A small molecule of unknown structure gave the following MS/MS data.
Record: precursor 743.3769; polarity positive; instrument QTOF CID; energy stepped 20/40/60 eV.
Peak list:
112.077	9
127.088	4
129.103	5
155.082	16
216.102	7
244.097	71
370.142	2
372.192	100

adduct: [2M+H]+
neutral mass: 371.1845
precursor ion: C40H51N6O8+
formula: C20H25N3O4
rdbe: 10
smiles: CCOc1cc2c(c3[nH]c(C(=O)N4CCC(C(N)=O)CC4)cc13)OC(C)C2
name: 1-{5-ethoxy-2-methyl-2H,3H,8H-furo[3,2-g]indole-7-carbonyl}piperidine-4-carboxamide
